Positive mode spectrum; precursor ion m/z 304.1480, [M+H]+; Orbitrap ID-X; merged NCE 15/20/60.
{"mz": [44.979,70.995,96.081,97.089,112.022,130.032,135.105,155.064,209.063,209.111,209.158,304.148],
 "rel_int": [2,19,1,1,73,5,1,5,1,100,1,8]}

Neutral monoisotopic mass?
303.1405
Fragment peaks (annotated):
209.111 C11H17N2S+; 155.064 C7H11N2S+; 112.022 C5H6NS+
Candidate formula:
C16H21N3OS
Q: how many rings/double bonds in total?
8
Which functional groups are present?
tertiary amine, pyridine, piperidine, thiazole
Q: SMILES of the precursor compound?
Cc1nc(CN2CCCC(COc3ccncc3)C2)cs1
